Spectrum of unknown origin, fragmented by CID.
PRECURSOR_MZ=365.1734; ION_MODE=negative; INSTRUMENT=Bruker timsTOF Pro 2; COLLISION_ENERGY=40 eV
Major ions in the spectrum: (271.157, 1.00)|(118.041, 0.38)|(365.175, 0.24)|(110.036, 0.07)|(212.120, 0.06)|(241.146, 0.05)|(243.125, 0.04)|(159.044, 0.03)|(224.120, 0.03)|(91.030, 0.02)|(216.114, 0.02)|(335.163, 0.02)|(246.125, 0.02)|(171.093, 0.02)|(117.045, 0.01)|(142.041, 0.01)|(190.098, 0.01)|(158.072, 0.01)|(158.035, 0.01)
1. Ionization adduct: [M-H]-
2. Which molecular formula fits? C19H22N6O2
3. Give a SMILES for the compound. N#Cc1ccc(NC2CCOC2C2CCN(C(=O)c3cc[nH]n3)CC2)nc1
